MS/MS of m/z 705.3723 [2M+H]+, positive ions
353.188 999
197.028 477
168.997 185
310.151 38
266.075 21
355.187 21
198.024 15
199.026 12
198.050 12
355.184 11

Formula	C18H28N2O3S
Fragments	353.188 C18H29N2O3S+; 197.028 C9H9O3S+; 168.997 C7H5O3S+
Smiles	CCS(=O)(=O)c1ccccc1C(=O)N1CCN(CCC(C)C)CC1
Name	1-[2-(ethanesulfonyl)benzoyl]-4-(3-methylbutyl)piperazine
Instrument	Bruker timsTOF Pro 2
Collision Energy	60 eV
Ccs	277.3
